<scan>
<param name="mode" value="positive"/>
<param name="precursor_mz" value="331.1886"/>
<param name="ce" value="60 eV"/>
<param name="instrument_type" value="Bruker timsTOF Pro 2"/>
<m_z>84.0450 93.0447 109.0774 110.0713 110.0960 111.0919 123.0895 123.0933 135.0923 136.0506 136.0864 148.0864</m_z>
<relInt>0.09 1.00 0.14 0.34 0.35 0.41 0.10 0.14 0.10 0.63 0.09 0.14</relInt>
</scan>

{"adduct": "[M+H]+", "candidate_formulas": "C8H24ClFN10O (+1.9 ppm), C16H22N6O2 (+2.7 ppm), C13H23F5N4 (-9.0 ppm); 37 CHNOPSFCl formulas within 10 ppm", "formula": "C16H22N6O2", "fragments": "136.0506 C6H6N3O+; 111.0919 C6H11N2+; 93.0447 C5H5N2+", "rdbe": "9", "groups": "urea, pyrazole, pyrimidine", "smiles": "Cc1nccc(NC(=O)NC2CCOC2c2c(C)nn(C)c2C)n1"}
